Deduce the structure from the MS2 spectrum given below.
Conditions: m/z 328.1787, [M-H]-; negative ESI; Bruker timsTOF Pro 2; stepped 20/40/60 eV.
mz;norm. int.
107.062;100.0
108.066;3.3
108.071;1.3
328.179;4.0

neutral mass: 329.1852
precursor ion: C17H22N5O2-
fragments: 107.062 C6H7N2-
formula: C17H23N5O2
rdbe: 9
groups: urea, pyridine, pyrazole
smiles: CCn1cc(C2OCCCC2NC(=O)Nc2cncc(C)c2)cn1
name: 3-[(2R,3S)-2-(1-ethyl-1H-pyrazol-4-yl)oxan-3-yl]-1-(5-methylpyridin-3-yl)urea
